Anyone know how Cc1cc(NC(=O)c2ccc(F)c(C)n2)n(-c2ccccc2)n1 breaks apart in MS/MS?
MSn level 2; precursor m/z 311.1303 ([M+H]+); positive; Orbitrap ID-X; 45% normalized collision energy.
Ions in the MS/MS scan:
> 30 %	112.0557 128.0506 156.0456 200.0820
5–30 %	293.1204 311.1308
≤ 5 %	110.0401 159.0554 175.0868
